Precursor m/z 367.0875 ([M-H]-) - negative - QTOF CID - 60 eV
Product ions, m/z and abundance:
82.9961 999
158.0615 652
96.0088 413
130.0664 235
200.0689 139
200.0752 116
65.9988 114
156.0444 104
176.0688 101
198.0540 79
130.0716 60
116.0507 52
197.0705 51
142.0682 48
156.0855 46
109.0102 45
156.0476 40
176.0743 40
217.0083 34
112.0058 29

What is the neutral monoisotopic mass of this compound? 368.0943. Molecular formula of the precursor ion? C18H15N4O3S-. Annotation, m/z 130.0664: C9H8N-. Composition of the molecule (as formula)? C18H16N4O3S. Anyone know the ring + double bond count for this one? 13. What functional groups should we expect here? carboxylic acid; amide; benzene ring; thiophene. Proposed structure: O=C(O)C1Cc2ccccc2CN1C(=O)c1cn(Cc2cccs2)nn1.
